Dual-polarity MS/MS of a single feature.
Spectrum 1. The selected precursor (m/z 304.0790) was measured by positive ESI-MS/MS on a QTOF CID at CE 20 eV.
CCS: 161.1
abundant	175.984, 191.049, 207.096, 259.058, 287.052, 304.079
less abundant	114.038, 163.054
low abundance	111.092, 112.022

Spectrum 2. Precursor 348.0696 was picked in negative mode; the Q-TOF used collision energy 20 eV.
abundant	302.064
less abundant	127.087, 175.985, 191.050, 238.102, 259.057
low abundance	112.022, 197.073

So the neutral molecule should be 303.0717 from 304.0790 as [M+H]+, 303.0714 from 348.0696 as [M+HCOO]-.
- From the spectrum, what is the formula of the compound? C11H17N3O3S2
- Annotate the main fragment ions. from the [M+HCOO]- precursor, 302.064 C11H16N3O3S2-; 259.057 C10H15N2O2S2-; 191.050 C6H11N2O3S-; 175.985 C5H6NO2S2-; 127.087 C6H11N2O-
- Tentative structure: Cc1nc(C)c(S(=O)(=O)N2CC(C)C(C(N)=O)C2)s1
